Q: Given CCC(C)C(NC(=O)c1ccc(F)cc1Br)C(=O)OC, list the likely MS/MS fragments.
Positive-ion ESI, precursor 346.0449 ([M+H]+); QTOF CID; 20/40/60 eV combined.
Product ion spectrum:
# mz,rel_int,assignment
286.0238,266,C12H14BrFNO+
200.9357,999,C7H3BrFO+
172.9401,246,C6H3BrF+
94.0219,66,C6H3F+
CCS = 163.8
